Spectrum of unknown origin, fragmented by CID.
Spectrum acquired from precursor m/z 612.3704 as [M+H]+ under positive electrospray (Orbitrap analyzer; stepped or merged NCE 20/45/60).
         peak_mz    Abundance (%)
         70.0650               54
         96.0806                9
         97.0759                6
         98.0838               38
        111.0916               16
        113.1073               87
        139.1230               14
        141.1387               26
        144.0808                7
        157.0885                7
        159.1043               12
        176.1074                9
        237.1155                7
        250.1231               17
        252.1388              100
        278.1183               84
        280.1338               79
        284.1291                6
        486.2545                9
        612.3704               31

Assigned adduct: [M+H]+. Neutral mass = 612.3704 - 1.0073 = 611.3631 Da.
Formula: C37H46FN5O2, -0.7 ppm, RDBE 17 (one of 118 candidates at 5 ppm).
Fragment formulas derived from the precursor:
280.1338 C18H18NO2+, loss of C19H29FN4
278.1183 C18H16NO2+, loss of C19H31FN4
252.1388 C17H18NO+, loss of C20H29FN4O
141.1387 C8H17N2+, loss of C29H30FN3O2
113.1073 C6H13N2+, loss of C31H34FN3O2
98.0838 C5H10N2+, loss of C32H37FN3O2
70.0650 C4H8N+, loss of C33H39FN4O2
Interpreted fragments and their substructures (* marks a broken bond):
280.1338 *Cn1c(C)c(C)c2cc(Oc3cccc(C(*)=O)c3)ccc21
278.1183 *Cn1c(C)c(C)c2cc(Oc3cccc(C(*)=O)c3)ccc21
252.1388 *Cn1c(C)c(C)c2cc(Oc3cccc(*)c3)ccc21
141.1387 *CCCN1CCN(C)CC1
Record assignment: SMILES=Cc1c(C)n(CCCN2CCN(C)CC2)c2ccc(Oc3cccc(C(=O)N4CCN(CCc5ccc(F)cc5)CC4)c3)cc12; formula=C37H46FN5O2
